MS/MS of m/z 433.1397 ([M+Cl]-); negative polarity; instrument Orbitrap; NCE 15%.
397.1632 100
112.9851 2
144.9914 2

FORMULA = C19H22N6O4
PRECURSOR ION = C19H22ClN6O4-
GROUPS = amide, nitro, benzene ring, indole, pyrazole
SMILES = Cc1[nH]ncc1CCCNC(=O)CCNC(=O)c1cc2cccc([N+](=O)[O-])c2[nH]1
